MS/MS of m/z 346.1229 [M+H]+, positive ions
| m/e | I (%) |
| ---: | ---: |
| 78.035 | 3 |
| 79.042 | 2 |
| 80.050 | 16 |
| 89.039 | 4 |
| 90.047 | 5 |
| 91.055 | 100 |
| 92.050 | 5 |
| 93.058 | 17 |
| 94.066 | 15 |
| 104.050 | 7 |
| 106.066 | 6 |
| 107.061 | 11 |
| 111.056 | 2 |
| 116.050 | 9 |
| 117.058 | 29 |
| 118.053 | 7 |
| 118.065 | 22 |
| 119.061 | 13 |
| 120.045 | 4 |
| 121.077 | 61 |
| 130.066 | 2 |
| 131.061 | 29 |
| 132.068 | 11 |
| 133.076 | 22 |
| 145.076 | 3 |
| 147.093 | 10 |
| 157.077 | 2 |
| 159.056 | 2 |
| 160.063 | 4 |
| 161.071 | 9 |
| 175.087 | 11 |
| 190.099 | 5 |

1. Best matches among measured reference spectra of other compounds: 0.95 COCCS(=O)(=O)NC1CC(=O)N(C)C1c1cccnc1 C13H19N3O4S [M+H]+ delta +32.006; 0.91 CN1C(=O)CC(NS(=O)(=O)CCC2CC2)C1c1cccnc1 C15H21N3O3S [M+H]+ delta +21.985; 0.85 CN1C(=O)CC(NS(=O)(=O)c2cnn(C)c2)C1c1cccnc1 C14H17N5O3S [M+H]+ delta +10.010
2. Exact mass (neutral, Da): 345.1147
3. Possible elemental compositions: C9H21ClFN7O2S (+1.8 ppm), C17H19N3O3S (+2.6 ppm), C16H24ClNO3S (-2.7 ppm); 73 CHNOPSFCl formulas within 10 ppm
4. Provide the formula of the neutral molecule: C17H19N3O3S
5. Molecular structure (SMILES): Cc1ccccc1S(=O)(=O)NC1CC(=O)N(C)C1c1cccnc1
6. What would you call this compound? 2-methyl-N-[(2S,3R)-1-methyl-5-oxo-2-(pyridin-3-yl)pyrrolidin-3-yl]benzene-1-sulfonamide
7. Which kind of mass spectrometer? Bruker timsTOF Pro 2
8. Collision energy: 60 eV
9. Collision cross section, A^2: 181.3
